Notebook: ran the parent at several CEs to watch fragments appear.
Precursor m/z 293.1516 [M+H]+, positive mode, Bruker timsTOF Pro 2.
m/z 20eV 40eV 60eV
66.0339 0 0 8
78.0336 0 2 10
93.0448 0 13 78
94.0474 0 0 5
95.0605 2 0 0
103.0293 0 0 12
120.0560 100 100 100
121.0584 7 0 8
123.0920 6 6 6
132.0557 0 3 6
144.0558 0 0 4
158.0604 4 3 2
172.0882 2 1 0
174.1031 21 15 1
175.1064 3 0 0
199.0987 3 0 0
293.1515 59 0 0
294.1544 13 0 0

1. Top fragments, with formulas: 174.1031 C10H12N3+, 120.0560 C6H6N3+, 103.0293 C6H3N2+, 93.0448 C5H5N2+
2. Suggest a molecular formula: C16H16N6
3. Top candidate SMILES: c1(C(Nc2ccc(C#N)cn2)C(C)C)nnc2ccccn12
